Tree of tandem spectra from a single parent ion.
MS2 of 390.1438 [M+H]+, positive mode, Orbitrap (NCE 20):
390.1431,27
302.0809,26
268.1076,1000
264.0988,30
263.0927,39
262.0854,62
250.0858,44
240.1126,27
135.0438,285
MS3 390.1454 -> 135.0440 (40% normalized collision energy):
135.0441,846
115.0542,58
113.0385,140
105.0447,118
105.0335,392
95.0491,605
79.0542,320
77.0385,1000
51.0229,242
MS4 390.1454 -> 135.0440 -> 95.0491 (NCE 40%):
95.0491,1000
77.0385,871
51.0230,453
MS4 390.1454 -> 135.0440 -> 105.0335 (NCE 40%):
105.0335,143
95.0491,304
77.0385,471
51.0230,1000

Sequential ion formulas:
C22H20N3O4+ -(C14H13N3O2)-> C8H7O2+ -(C2O)-> C6H7O+
C22H20N3O4+ -(C14H13N3O2)-> C8H7O2+ -(CH2O)-> C7H5O+
formula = C22H19N3O4
class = Organoheterocyclic compounds > Indoles and derivatives > Pyridoindoles
name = Tadalafil
smiles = CN1CC(=O)N2C(Cc3c([nH]c4ccccc34)C2c2ccc3c(c2)OCO3)C1=O
